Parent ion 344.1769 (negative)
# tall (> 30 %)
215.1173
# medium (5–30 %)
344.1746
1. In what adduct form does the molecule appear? [M-H]-
2. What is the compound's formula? C22H23N3O
3. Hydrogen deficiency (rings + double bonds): 13
4. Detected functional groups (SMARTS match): amide; benzene ring; indole
5. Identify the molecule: N,N-bis(1H-indol-4-ylmethyl)butanamide
6. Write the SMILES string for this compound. CCCC(=O)N(Cc1cccc2[nH]ccc12)Cc1cccc2[nH]ccc12
7. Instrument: Orbitrap ID-X
8. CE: 20% (normalized)
